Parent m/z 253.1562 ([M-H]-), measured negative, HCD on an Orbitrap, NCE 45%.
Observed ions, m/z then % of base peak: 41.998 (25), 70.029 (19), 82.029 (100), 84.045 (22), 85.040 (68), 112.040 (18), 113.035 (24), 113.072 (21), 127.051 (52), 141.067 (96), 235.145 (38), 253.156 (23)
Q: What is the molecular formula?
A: C13H22N2O3
Q: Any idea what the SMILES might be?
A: CC1CCCC(O)(CNC(=O)C2CCC(=O)N2)C1
